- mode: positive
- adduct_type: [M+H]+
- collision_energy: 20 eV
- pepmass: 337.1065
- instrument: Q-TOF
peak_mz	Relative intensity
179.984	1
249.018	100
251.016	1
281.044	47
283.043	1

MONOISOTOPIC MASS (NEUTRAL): 336.0989. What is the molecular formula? C15H17ClN4O3. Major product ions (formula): 281.044 C11H10ClN4O3+; 249.018 C10H6ClN4O2+. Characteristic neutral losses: C4H8 (butene) to 281.044. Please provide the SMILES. COC(=O)c1cc(NC(=O)c2ncn(C(C)(C)C)n2)ccc1Cl. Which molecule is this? methyl 5-(1-tert-butyl-1H-1,2,4-triazole-3-amido)-2-chlorobenzoate.
